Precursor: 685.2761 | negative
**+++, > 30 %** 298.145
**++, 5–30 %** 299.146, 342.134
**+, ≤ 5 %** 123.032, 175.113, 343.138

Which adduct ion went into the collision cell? [2M-H]-
Which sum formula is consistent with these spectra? C19H21NO5
Product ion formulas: 342.134 C19H20NO5-; 298.145 C18H20NO3-
2D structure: O=C(O)c1ccc(C(=O)NCC2(c3ccccc3C)CCOCC2)o1
Which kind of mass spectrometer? Bruker timsTOF Pro 2
CE: 40 eV
Collision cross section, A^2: 271.6
